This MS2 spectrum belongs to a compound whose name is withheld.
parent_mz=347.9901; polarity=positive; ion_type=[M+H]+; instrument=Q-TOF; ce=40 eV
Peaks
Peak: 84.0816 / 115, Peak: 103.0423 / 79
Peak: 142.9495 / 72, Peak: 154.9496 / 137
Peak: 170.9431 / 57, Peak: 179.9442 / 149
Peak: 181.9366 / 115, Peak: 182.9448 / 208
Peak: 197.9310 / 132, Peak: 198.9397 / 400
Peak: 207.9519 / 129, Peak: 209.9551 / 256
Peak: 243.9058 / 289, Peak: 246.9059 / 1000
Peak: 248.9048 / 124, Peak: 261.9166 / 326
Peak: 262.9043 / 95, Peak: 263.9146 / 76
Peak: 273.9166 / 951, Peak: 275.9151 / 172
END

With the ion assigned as [M+H]+, the free molecule has mass 347.9901 - 1.0073 = 346.9828.
The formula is C12H14BrNO4S (+0.4 ppm, RDBE 6).
Fragment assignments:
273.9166 C8H5BrNO3S+, loss of C4H10O
261.9166 C7H5BrNO3S+, loss of C5H10O
246.9059 C7H4BrO3S+, loss of C5H11NO
243.9058 C7H3BrNO2S+, loss of C5H12O2
198.9397 C7H4BrO2+, loss of C5H11NO2S
182.9448 C7H4BrO+, loss of C5H11NO3S
154.9496 C6H4Br+, loss of C6H11NO4S
Candidate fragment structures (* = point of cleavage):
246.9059 *C(=O)c1ccc(Br)cc1S(*)(=O)=O
198.9397 *c1cc(Br)ccc1C(=O)O
182.9448 *C(=O)c1ccc(Br)cc1*
154.9496 *c1ccc(Br)cc1*
Solution: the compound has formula C12H14BrNO4S and SMILES CC1CCN(S(=O)(=O)c2cc(Br)ccc2C(=O)O)C1.
